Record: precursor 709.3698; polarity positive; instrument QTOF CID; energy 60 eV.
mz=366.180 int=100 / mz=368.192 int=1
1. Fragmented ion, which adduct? [2M+Na]+
2. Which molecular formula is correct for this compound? C19H25N3O3
3. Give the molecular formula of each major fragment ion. 366.180 C19H25N3NaO3+
